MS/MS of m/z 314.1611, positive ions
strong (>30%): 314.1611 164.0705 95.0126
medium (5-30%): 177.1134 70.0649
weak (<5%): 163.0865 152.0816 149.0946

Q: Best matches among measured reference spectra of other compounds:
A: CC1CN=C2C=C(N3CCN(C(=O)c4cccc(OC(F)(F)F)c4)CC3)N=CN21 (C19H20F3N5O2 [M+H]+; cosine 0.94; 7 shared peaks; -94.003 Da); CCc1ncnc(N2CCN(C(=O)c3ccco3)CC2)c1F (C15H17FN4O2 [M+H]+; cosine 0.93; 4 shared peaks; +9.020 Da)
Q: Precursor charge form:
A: [M+H]+
Q: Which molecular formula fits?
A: C16H19N5O2
Q: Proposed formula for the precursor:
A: C16H20N5O2+
Q: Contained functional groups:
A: amide, piperazine, furan
Q: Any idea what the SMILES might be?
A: C1CN(C2=CC3=NCC(C)N3C=N2)CCN1C(=O)c1ccco1
Q: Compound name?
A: 1-(FURAN-2-CARBONYL)-4-{3-METHYL-2H,3H-IMIDAZO[1,2-C]PYRIMIDIN-7-YL}PIPERAZINE
Q: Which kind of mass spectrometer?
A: Orbitrap ID-X, MSn scans merged into one pseudo-MS2
Q: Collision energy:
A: NCE 20/40/60 merged
